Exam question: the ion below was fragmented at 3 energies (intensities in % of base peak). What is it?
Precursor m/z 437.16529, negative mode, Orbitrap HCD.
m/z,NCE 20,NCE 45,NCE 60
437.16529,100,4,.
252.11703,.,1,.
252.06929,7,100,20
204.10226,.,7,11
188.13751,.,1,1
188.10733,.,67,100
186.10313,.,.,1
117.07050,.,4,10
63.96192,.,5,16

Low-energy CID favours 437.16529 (C23H25N4O3S-), whereas high-energy CID favours 188.10733 (C12H14NO-).
ADDUCT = [M-H]-
FRAGMENTS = 252.06929 C12H14NO3S-; 188.10733 C12H14NO-; 63.96192 O2S-
FORMULA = C23H26N4O3S
SMILES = CC(=O)N1CCc2ccc(S(=O)(=O)Nc3cc(-c4cc(C)cc(C)c4)[nH]n3)cc2CC1
